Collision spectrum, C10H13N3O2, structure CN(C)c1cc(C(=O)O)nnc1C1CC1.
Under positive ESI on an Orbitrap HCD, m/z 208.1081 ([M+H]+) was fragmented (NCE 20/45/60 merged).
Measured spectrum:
+++, >30% | 95.0601 / 208.1081
++, 5-30% | 80.0367 / 91.0540 / 118.0650 / 119.0728
+, <5% | 134.0963 / 162.1028
